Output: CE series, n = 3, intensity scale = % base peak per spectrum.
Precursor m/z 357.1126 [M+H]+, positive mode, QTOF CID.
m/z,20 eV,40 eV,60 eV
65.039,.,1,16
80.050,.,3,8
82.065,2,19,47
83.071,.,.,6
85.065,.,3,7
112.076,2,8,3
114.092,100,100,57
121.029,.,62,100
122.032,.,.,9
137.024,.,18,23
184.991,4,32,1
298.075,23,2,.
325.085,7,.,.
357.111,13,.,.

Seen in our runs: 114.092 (C6H12NO+) tops the low-energy scan, 121.029 (C7H5O2+) tops the high-energy scan.
fragments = 298.075 C13H16NO5S+; 184.991 C7H5O4S+; 121.029 C7H5O2+; 114.092 C6H12NO+; 82.065 C5H8N+; 65.039 C5H5+
formula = C15H20N2O6S
smiles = CNC(=O)C1(COC)CCCN1S(=O)(=O)c1ccc2c(c1)OCO2
